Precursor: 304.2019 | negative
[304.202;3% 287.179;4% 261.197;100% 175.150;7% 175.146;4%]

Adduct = [M-H]-
Neutral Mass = 305.2103
Candidate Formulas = C17H27N3O2 (-3.8 ppm), C15H26F3N3 (+4.2 ppm), C13H23N9 (+5.0 ppm), C10H27N9S (-6.0 ppm); 10 CHNOPSFCl formulas within 10 ppm
Formula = C17H27N3O2
Fragments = 287.179 C17H23N2O2-; 261.197 C16H25N2O-; 175.150 C13H19-
Smiles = Cc1cc(C(C)(C)C)cc(C)c1CCNC(=O)CNC(N)=O
Instrument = Bruker timsTOF Pro 2
Collision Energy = 20 eV
Ccs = 188.9
